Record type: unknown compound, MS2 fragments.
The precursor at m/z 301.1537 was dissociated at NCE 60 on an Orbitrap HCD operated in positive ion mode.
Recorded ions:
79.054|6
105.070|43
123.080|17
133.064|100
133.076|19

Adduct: [M+H]+
Precursor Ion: C17H21N2O3+
Formula: C17H20N2O3
Rdbe: 9
Smiles: Cc1ccc(C(=O)NCCCNC(=O)c2ccco2)cc1C
Name: N-{3-[(3,4-dimethylbenzoyl)amino]propyl}-2-furamide
